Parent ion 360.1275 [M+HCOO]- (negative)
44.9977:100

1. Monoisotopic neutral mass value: 315.1293
2. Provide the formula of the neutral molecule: C18H21NO2S
3. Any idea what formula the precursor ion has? C19H22NO4S-
4. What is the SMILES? s1c(CCNC(=O)C(CC)c2ccccc2)ccc1C(C)=O
5. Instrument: Orbitrap ID-X
6. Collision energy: 15% (normalized)
